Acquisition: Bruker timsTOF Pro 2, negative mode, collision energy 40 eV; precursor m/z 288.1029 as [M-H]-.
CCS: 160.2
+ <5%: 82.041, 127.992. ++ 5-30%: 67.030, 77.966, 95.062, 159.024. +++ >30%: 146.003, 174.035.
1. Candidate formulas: C9H13F2N7O2 (+1.0 ppm), C11H19N3O4S (+1.9 ppm), C14H15F4NO (+4.1 ppm), C15H11N7 (+8.9 ppm); 35 CHNOPSFCl formulas within 10 ppm
2. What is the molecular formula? C11H19N3O4S
3. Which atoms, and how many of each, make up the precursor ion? C11H18N3O4S-
4. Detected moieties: carboxylic acid, sulfonamide, pyrazole
5. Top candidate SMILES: CCn1nccc1S(=O)(=O)NC(CC(C)C)C(=O)O
